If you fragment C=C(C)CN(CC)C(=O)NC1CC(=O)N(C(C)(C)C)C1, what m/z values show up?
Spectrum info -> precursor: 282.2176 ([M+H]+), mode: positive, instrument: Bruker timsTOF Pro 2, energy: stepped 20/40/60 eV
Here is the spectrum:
70.0655 3 C4H8N+
72.0813 4 C4H10N+
84.0447 100 C4H6NO+
85.0892 2 C5H11N+
98.0601 2 C5H8NO+
98.0964 4 C6H12N+
100.1123 92 C6H14N+
126.0915 22 C7H12NO+
140.1076 37 C8H14NO+
143.1183 52 C7H15N2O+
226.1556 58 C11H20N3O2+
282.2183 69 C15H28N3O2+
Collision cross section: 171.2
